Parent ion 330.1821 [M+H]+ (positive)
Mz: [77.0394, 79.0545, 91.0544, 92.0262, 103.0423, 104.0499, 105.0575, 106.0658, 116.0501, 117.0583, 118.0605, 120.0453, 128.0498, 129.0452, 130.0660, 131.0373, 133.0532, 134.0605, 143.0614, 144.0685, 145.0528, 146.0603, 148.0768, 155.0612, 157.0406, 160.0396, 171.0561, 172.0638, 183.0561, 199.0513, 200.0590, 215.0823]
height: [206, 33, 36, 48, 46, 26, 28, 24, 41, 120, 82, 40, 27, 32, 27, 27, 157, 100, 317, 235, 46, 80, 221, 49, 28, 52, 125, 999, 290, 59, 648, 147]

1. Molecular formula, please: C18H23N3O3
2. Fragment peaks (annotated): 200.0590 C11H8N2O2+, 172.0638 C10H8N2O+, 143.0614 C9H7N2+
3. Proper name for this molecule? (2R,6S)-4-[1-(2-methoxyphenyl)-5-methyl-1H-pyrazole-4-carbonyl]-2,6-dimethylmorpholine
4. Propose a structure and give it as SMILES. C1C(C)OC(C)CN1C(=O)c1cnn(-c2ccccc2OC)c1C
5. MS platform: Bruker timsTOF Pro 2
6. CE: 60 eV
